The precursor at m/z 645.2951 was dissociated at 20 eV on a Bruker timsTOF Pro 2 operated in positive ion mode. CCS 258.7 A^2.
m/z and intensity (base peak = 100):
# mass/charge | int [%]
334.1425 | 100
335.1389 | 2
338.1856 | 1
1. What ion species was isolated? [2M+Na]+
2. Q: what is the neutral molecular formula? C16H22FNO4
3. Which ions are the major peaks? 334.1425 C16H22FNNaO4+
